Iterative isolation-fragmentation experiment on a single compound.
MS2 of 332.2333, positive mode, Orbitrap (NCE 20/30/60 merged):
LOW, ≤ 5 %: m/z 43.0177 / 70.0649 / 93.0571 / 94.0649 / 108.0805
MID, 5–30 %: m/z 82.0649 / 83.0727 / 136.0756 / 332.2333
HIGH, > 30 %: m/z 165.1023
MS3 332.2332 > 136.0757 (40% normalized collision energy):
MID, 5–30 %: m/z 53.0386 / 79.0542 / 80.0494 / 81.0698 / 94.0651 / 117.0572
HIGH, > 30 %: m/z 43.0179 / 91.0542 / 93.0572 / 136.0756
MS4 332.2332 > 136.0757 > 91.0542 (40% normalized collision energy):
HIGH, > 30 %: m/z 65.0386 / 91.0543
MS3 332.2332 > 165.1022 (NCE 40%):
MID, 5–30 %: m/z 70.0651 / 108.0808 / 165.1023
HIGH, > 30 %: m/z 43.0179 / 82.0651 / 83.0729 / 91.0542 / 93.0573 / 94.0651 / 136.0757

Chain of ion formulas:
C19H30N3O2+ -(C11H20N2O)-> C8H10NO+ -(CH3NO)-> C7H7+
C19H30N3O2+ -(C10H17NO)-> C9H13N2O+
Adduct: [M+H]+
Formula: C19H29N3O2
Smiles: C1CCN(CC(=O)N2CCCC3CCCCC32)C1c1cc(C)on1
